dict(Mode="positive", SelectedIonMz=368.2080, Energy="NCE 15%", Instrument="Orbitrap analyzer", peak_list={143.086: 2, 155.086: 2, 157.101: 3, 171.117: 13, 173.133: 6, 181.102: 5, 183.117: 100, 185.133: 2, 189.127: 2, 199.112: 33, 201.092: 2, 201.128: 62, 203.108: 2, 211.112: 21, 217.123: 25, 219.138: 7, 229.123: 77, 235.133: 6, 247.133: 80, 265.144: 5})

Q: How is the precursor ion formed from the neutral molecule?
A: [M+NH4]+
Q: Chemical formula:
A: C19H26O6
Q: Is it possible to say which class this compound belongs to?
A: Prenol lipids / Terpene lactones
Q: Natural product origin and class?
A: Terpenoids > Sesquiterpenoids
Q: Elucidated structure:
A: C=C(C)C(=O)OC1CC(CO)CCCC(CO)=CC2OC(=O)C(=C)C21
Q: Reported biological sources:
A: Sigesbeckia orientalis, Parkinsonia aculeata
